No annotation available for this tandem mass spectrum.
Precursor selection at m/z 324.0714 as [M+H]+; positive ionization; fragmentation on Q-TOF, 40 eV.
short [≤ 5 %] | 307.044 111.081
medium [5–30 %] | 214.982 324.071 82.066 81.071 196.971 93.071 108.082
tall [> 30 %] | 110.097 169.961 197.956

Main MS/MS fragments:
197.956 C7H5BrNO+, 169.961 C6H5BrN+, 110.097 C7H12N+
The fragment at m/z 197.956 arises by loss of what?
C7H14N2
Which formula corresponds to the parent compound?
C14H18BrN3O
Identify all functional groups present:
amide; secondary amine; pyridine; pyrrolidine; aryl bromide
Write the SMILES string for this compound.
Cc1ccc(Br)c(C(=O)NC23CCCC2NCC3)n1
Record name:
3-bromo-6-methyl-N-{octahydrocyclopenta[b]pyrrol-3a-yl}pyridine-2-carboxamide
